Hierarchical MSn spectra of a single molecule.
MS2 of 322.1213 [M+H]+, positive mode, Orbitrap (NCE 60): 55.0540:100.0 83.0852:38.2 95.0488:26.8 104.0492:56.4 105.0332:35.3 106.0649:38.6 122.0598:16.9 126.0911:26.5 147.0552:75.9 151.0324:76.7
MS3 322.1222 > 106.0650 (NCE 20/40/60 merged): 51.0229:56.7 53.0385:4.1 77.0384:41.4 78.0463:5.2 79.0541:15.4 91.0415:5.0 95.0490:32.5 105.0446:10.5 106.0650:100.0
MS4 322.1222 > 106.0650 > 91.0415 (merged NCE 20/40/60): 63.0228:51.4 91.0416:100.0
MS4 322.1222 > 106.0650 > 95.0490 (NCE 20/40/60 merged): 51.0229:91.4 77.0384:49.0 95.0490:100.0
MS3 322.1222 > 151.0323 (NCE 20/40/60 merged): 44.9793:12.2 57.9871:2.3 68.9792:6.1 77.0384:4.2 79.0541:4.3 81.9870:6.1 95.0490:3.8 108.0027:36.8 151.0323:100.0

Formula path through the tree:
C15H20N3O3S+ -(C8H12N2O3S)-> C7H8N+ -(CH3)-> C6H5N+
C15H20N3O3S+ -(C8H13NO3)-> C7H7N2S+
Neutral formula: C15H19N3O3S. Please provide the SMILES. CC1CCN(C(=O)C2=NN(C)c3ccccc3S2(=O)=O)CC1.
